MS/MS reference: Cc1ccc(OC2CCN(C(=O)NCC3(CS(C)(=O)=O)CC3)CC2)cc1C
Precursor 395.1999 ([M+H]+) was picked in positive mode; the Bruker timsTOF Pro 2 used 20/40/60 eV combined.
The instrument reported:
67.055|8 = C5H7+
77.039|6 = C6H5+
79.055|10 = C6H7+
84.081|65 = C5H10N+
91.055|7 = C7H7+
105.071|40 = C8H9+
107.086|10 = C8H11+
110.061|22 = C6H8NO+
123.082|7 = C8H11O+
133.102|8 = C10H13+
135.081|55 = C9H11O+
147.048|7 = C6H11O2S+
149.060|10
161.097|23 = C11H13O+
190.087|6 = C11H12NO2+
204.102|26 = C12H14NO2+
206.155|50 = C13H20NO+
232.134|58 = C14H18NO2+
273.127|26
395.201|100 = C20H31N2O4S+
